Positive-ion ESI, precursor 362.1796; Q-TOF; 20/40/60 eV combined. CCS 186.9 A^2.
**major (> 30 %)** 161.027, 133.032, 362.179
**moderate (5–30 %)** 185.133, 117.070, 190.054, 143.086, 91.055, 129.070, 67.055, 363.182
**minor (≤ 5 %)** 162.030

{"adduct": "[M+H]+", "candidate_formulas": "C20H25ClFN3 (+0.6 ppm), C20H27NO3S (+3.2 ppm), C17H29Cl2N3O (+9.8 ppm); 53 CHNOPSFCl formulas within 10 ppm", "formula": "C20H27NO3S", "fragments": "185.133 C14H17+, 161.027 C6H9O3S+, 133.032 C5H9O2S+", "groups": "amide; sulfone; benzene ring", "smiles": "O=C(C1CCS(=O)(=O)CC1)N1CC2(CCCCC2)C1c1ccccc1"}
